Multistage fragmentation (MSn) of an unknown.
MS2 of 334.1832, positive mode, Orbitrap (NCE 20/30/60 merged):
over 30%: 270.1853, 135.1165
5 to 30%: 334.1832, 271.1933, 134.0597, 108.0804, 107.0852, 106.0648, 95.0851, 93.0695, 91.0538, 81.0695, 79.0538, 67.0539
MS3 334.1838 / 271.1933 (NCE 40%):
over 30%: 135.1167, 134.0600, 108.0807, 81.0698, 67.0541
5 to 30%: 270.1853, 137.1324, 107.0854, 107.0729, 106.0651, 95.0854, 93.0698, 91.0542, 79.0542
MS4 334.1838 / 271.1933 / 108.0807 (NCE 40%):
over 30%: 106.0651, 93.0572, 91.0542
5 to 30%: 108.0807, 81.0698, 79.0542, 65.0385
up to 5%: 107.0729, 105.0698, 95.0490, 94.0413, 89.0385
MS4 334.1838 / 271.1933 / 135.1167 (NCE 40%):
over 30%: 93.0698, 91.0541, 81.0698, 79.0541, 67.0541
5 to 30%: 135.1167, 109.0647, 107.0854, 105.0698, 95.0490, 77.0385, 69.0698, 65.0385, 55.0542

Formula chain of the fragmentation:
C19H28NO2S+, minus CH3OS gives C18H25NO+, minus C11H15O gives C7H10N+
C19H28NO2S+, minus CH3OS gives C18H25NO+, minus C8H10NO gives C10H15+
1. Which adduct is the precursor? [M+H]+
2. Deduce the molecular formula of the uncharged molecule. C19H27NO2S
3. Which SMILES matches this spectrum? C[S+]([O-])Cc1cccc(NC(=O)C2CCC3CCCCC3C2)c1
4. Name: N-[3-(methanesulfinylmethyl)phenyl]-decahydronaphthalene-2-carboxamide
